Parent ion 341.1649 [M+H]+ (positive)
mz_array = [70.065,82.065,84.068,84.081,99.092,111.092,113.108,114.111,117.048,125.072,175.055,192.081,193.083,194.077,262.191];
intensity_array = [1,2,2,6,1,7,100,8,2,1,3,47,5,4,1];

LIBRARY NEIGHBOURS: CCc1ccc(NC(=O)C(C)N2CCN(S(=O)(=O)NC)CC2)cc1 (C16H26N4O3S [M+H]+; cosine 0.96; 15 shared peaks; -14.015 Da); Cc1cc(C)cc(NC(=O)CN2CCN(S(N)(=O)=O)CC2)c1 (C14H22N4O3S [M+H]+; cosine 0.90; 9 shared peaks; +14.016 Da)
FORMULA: C15H24N4O3S
RDBE: 6
GROUPS: amide; tertiary amine; sulfonamide; benzene ring; piperazine
SMILES: Cc1ccc(NC(=O)C(C)N2CCN(S(N)(=O)=O)CC2)cc1C
INSTRUMENT: Bruker timsTOF Pro 2
COLLISION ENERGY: 40 eV
CCS: 188.7
